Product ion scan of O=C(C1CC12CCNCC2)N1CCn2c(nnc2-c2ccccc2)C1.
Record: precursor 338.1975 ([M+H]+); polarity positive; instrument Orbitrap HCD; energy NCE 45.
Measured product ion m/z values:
(81.070,138) <C6H9+> | (109.065,171) <C7H9O+> | (110.096,62) <C7H12N+> | (138.091,69) <C8H12NO+> | (176.082,66) | (199.098,56) <C11H11N4+> | (201.114,999) <C11H13N4+> | (309.171,122) <C18H21N4O+>
